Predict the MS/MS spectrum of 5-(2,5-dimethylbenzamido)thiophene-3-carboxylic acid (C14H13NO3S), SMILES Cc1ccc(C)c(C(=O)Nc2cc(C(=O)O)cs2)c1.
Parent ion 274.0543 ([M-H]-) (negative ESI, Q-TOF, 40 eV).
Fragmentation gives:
Abundant, 30-100%: 172.076, 196.077, 80.980 [C4HS-]. Less abundant, 5-30%: 96.999 [C4H3NS-], 98.007 [C4H4NS-], 148.078 [C9H10NO-], 130.068 [C9H8N-]. Low abundance, 0-5%: 195.072, 171.082, 165.036, 194.062.
